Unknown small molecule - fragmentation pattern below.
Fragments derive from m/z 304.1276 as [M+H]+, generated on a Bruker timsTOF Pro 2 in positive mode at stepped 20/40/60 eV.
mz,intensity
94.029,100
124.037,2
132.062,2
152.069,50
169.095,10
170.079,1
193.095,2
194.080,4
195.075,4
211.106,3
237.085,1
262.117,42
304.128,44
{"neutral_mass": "303.1195", "precursor_ion": "C13H17F3N3O2+", "fragments": "262.117 C11H15F3N3O+, 152.069 C6H9F3N+, 94.029 C5H4NO+", "neutral_losses": "C2H2O (ketene) to 262.117", "formula": "C13H16F3N3O2", "rdbe": "6", "groups": "amide; piperidine; trifluoromethyl", "smiles": "CC(=O)N1CC(NC(=O)c2ccc[nH]2)CCC1C(F)(F)F", "name": "N-[1-acetyl-6-(trifluoromethyl)piperidin-3-yl]-1H-pyrrole-2-carboxamide"}
